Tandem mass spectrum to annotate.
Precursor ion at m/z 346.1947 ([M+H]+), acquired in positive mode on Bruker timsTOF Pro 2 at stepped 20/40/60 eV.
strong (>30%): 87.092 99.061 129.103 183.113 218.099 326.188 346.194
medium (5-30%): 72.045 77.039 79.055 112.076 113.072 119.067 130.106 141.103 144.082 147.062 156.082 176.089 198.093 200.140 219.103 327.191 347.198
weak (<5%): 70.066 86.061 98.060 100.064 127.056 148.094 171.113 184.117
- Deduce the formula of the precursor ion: C16H26F2N3O3+
- Annotate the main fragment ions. 218.099 C10H14F2NO2+; 129.103 C6H13N2O+; 99.061 C6H8F+
- Which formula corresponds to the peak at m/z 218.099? C10H14F2NO2+
- For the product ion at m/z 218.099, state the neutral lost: C6H12N2O
- Suggest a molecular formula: C16H25F2N3O3
- double_bond_equivalents: 5
- Enter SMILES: CC(=O)N1CCN(C(=O)CCNC(=O)C2CCC(F)(F)CC2)CC1
